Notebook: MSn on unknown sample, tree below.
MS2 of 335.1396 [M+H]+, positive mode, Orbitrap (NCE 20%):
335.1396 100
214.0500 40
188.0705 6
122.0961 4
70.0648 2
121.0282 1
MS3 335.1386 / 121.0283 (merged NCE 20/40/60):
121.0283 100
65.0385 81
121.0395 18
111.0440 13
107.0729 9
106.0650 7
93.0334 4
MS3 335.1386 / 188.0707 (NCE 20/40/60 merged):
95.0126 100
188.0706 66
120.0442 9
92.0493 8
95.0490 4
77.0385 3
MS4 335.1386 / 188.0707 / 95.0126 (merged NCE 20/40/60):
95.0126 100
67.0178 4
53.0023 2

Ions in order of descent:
C20H19N2O3+, minus C9H9NO gives C11H10NO2+, minus C6H7N gives C5H3O2+
FORMULA: C20H18N2O3
SMILES: Cc1cc(C)cc(NC(=O)c2ccc(NC(=O)c3ccco3)cc2)c1
